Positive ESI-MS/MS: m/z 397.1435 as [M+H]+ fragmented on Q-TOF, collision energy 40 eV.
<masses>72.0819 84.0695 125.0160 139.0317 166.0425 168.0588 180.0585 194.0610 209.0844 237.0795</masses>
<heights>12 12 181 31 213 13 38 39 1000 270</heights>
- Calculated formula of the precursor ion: C21H22ClN4O2+
- Calculated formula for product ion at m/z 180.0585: C10H11ClN+
- Identify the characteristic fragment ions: 125.0160 = chlorobenzyl
- Based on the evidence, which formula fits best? C21H21ClN4O2
- Inferred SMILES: O=C1CN(CCc2nc3ccccc3c(=O)[nH]2)CCN1Cc1ccc(Cl)cc1
